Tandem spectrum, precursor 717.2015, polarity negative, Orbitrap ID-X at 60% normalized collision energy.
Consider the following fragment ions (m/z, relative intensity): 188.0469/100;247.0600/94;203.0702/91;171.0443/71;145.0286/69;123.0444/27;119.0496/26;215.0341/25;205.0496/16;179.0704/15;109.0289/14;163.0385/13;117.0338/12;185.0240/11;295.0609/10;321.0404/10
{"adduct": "[M-H]-", "formula": "C34H38O17", "fragments": "247.0600 C13H11O5-, 215.0341 C12H7O4-, 205.0496 C11H9O4-, 203.0702 C12H11O3-, 188.0469 C11H8O3-, 171.0443 C11H7O2-, 145.0286 C9H5O2-, 119.0496 C8H7O-", "diagnostic_ions": "163.0385 = coumarate", "groups": "ester; phenol; alcohol; methoxy; glycoside; benzene ring", "smiles": "COc1cc(-c2c(C)cc(OC3OC(CO)C(O)C(O)C3O)cc2OC2OC(CO)C(O)C(O)C2OC(=O)C=Cc2ccc(O)cc2)oc(=O)c1", "name": "Aloenin B", "main_family": "Asphodelaceae"}
